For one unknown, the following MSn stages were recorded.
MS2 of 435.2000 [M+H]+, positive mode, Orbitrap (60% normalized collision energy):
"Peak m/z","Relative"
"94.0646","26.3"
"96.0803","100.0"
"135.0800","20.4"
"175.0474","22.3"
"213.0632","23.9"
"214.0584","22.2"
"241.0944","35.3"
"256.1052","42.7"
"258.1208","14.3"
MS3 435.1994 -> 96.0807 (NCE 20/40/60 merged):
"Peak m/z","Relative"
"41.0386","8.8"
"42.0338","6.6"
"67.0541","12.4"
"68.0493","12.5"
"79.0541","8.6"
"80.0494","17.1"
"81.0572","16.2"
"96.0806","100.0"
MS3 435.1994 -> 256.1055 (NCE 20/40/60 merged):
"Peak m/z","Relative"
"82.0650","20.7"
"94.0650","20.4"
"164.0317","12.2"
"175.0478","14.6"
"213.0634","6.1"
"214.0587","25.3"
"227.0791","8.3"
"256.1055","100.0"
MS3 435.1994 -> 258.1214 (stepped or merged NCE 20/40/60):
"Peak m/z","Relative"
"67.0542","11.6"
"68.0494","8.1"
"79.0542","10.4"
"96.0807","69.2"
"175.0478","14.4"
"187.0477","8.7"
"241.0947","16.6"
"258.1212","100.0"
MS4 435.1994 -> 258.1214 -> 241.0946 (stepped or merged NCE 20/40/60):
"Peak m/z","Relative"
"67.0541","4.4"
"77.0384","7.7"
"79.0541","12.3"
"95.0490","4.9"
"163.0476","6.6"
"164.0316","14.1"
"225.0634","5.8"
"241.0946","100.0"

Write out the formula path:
C22H26F3N4O2+ -(C16H16F3N3O2)-> C6H10N+
C22H26F3N4O2+ -(C10H13NO2)-> C12H13F3N3+
C22H26F3N4O2+ -(C10H11NO2)-> C12H15F3N3+ -(H3N)-> C12H12F3N2+
Which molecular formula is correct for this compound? C22H25F3N4O2. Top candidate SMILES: COc1ccc(CCNC(=O)N2CCC3CN(c4ccc(C(F)(F)F)cn4)CC32)cc1.
